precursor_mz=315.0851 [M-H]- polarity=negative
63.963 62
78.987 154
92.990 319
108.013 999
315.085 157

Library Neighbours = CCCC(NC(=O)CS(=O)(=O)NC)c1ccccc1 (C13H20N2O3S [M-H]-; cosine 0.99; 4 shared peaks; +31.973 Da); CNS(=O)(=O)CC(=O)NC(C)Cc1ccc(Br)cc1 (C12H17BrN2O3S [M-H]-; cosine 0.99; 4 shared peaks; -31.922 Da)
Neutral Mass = 316.0915
Formula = C13H20N2O3S2
Precursor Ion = C13H19N2O3S2-
Fragments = 108.013 C2H6NO2S-, 92.990 CH3NO2S-, 78.987 CH3O2S-, 63.963 O2S-
Groups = amide; sulfonamide; thiophene
Smiles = O=S(=O)(CC(=O)NCc1cc2c(s1)CCCCC2)NC
Instrument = Bruker timsTOF Pro 2
Collision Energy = 20/40/60 eV combined
Ccs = 177.9
